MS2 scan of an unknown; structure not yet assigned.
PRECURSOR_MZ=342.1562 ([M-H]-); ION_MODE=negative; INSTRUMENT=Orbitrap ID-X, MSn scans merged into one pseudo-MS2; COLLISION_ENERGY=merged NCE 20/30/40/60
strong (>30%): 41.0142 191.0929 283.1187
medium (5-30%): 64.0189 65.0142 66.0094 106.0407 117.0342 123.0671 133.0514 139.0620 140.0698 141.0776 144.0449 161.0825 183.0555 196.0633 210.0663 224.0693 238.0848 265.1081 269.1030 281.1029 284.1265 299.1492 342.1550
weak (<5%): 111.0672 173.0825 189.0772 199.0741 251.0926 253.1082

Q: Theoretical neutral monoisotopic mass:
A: 343.1644
Q: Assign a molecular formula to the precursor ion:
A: C17H20N5O3-
Q: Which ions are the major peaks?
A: 299.1492 C16H19N4O2-, 283.1187 C15H15N4O2-, 191.0929 C9H11N4O-, 141.0776 C5H9N4O-, 133.0514 C6H5N4-
Q: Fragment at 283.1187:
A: C15H15N4O2-
Q: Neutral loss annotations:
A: CHNO (isocyanic acid) to 299.1492
Q: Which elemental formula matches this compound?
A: C17H21N5O3
Q: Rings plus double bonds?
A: 10
Q: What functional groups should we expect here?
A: amide, alcohol, methoxy, benzene ring
Q: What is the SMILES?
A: COc1ccc(C2C(C(N)=O)=C(C)Nc3nc(CCCO)nn32)cc1
